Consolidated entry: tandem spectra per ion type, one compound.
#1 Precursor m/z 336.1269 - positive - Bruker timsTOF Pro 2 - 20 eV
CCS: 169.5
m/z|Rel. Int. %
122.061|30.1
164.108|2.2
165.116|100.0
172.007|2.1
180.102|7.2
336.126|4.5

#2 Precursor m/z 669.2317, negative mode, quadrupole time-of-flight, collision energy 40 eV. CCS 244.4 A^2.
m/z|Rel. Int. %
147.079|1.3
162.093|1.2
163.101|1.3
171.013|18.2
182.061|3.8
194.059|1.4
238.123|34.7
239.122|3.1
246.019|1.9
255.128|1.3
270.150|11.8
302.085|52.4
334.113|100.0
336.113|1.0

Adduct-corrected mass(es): 335.1196 from 336.1269 as [M+H]+, 335.1195 from 669.2317 as [2M-H]-.
Empirical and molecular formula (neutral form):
C17H21NO4S
Top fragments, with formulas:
from the [M+H]+ precursor, 165.116 C10H15NO+, 122.061 C7H8NO+
Assigned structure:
COc1ccccc1S(=O)(=O)N(CC(C)C)c1cccc(O)c1
Compound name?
N-(3-hydroxyphenyl)-2-methoxy-N-(2-methylpropyl)benzene-1-sulfonamide
